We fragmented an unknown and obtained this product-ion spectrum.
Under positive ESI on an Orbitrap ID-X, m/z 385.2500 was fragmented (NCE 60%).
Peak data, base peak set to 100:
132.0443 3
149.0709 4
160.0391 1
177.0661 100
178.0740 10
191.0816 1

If [M+H]+ is correct, the neutral compound is 385.2500 - 1.0073 = 384.2427 Da.
Candidate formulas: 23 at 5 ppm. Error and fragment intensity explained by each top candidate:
C20H33FN2O4 +0.7 ppm, 12%
C16H32N8OS +1.9 ppm, 99%
C23H32N2O3 +3.7 ppm, 100%
Candidate C23H32N2O3 preferred (+3.7 ppm, RDBE 9); candidates such as C16H32N8OS achieve the same coverage only with more heteroatom kinds.
Peak-by-peak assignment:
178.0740 C9H10N2O2+, loss of C14H23O
177.0661 C9H9N2O2+, loss of C14H24O
149.0709 C8H9N2O+, loss of C15H24O2
Interpreted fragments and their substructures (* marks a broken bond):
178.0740 *Cc1c(O)cc2c(c1O*)C(N)=NC2
177.0661 *Cc1c(O)cc2c(c1O*)C(N)=NC2
149.0709 *c1c(O)cc2c(c1*)C(N)=NC2
These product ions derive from CC1CCC2C(C)(C)C(O)CCC2(C)C12Cc1c(O)cc3c(c1O2)C(N)=NC3, molecular formula C23H32N2O3.
Chemotaxonomic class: Organoheterocyclic compounds > Isoindoles and derivatives > Isoindoles
